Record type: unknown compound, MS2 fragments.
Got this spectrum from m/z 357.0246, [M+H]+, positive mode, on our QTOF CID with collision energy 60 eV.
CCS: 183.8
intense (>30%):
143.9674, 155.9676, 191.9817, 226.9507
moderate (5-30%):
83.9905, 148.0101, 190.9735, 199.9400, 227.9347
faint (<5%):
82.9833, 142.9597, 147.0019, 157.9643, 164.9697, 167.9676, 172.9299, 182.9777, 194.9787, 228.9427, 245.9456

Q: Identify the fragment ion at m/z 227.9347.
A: C8H3ClNOS2+
Q: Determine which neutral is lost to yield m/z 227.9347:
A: C5H11N3O
Q: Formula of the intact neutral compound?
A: C13H13ClN4O2S2
Q: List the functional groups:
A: amide; urea; pyrrolidine; thiophene; thiazole; aryl chloride
Q: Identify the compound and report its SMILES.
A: Clc1ccc(-c2nc(C(=O)NC3CCN(C(N)=O)C3)cs2)s1
